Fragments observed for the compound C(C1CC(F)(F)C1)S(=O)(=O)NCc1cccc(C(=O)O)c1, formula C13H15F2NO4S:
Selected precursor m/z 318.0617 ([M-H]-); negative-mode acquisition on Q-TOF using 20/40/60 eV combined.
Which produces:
LARGE, above 30% of base peak: 184.025, 318.062
MEDIUM, 5-30%: 78.974, 144.012, 164.019, 169.018, 234.060, 254.067, 278.050
SMALL, below 5%: 63.964, 170.026, 170.097, 274.072, 298.057
CCS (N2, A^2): 165.7
